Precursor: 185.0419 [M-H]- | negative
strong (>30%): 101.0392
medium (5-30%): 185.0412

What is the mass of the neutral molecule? 186.0492. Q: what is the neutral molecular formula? C9H8F2O2. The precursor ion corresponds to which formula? C9H7F2O2-. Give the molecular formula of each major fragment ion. 101.0392 C8H5-. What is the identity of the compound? 4-(1,1-difluoroethyl)benzoic acid. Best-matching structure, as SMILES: CC(F)(F)c1ccc(C(=O)O)cc1. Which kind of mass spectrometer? Orbitrap ID-X. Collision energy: NCE 30.
